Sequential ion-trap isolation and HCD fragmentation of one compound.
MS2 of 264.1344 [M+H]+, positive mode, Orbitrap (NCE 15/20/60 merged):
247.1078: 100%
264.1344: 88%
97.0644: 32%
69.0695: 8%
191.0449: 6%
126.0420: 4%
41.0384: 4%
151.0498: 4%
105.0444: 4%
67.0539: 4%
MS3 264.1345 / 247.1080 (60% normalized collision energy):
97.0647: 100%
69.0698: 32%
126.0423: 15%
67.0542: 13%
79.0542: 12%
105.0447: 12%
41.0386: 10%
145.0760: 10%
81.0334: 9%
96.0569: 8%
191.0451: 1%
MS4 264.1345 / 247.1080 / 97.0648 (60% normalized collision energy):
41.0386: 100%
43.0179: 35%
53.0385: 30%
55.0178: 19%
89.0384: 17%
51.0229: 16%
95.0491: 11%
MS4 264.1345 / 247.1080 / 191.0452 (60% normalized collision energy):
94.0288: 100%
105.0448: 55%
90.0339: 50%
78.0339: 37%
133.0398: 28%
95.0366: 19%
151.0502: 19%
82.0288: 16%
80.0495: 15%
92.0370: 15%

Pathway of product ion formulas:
C13H18N3O3+, minus H3N gives C13H15N2O3+, minus C7H6N2O2 gives C6H9O+
C13H18N3O3+, minus H3N gives C13H15N2O3+, minus C4H8 gives C9H7N2O3+
formula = C13H17N3O3
smiles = O(C)c1ncc(NC(=O)C2CC2(C)C)cc1C(N)=O
